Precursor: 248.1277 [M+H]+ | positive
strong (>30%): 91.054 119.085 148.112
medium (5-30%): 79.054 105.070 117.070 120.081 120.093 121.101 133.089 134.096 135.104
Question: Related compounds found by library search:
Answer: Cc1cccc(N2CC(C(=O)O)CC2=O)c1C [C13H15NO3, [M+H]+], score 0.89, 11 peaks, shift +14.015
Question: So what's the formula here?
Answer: C14H17NO3
Question: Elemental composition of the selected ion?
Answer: C14H18NO3+
Question: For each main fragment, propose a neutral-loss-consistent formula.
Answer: 148.112 C10H14N+, 134.096 C9H12N+, 120.081 C8H10N+, 119.085 C9H11+, 117.070 C9H9+
Question: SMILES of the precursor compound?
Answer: Cc1cc(C)c(N2CC(C(=O)O)CC2=O)c(C)c1
Question: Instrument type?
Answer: Orbitrap ID-X
Question: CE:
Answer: 60% (normalized)
